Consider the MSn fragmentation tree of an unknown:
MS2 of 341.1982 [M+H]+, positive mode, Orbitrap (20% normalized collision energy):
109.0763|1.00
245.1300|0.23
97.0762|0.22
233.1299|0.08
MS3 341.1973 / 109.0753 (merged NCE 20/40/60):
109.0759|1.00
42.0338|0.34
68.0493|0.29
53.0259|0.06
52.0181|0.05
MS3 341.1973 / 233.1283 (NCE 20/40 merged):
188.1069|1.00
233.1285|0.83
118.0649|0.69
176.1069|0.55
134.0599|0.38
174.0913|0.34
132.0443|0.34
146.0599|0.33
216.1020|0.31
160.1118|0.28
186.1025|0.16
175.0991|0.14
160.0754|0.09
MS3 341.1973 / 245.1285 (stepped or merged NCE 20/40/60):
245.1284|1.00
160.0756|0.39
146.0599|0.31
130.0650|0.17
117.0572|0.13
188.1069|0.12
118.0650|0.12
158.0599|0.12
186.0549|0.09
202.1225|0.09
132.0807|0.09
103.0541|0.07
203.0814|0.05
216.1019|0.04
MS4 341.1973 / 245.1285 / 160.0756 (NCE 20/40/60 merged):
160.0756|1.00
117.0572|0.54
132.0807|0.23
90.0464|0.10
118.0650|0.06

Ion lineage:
C19H25N4O2+, minus C13H16N2O2 gives C6H9N2+
C19H25N4O2+, minus C6H8N2 gives C13H17N2O2+
C19H25N4O2+, minus C5H8N2 gives C14H17N2O2+, minus C4H7NO gives C10H10NO+
Q: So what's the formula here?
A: C19H24N4O2
Q: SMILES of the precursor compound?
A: Cc1n[nH]c(C)c1CNC(=O)COc1cccc2c1ccn2C(C)C
